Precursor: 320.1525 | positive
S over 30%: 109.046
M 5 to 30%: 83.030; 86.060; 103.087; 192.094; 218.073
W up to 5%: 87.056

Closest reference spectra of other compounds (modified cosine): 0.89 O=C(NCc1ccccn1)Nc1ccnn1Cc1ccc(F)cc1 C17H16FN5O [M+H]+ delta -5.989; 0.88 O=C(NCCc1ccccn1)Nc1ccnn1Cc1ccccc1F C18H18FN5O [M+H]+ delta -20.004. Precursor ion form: [M+H]+. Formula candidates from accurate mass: C15H18FN5O2 (+2.4 ppm), C11H24ClF2N3O3 (-6.9 ppm), C8H23F2N7S2 (+8.7 ppm); 34 CHNOPSFCl formulas within 10 ppm. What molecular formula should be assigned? C15H18FN5O2. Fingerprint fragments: 109.046 = fluorobenzyl. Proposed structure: CC(=O)NCCNC(=O)Nc1ccnn1Cc1ccccc1F. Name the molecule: N-{2-[({1-[(2-fluorophenyl)methyl]-1H-pyrazol-5-yl}carbamoyl)amino]ethyl}acetamide. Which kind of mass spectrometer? Bruker timsTOF Pro 2. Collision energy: 20/40/60 eV combined. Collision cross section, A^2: 172.0.
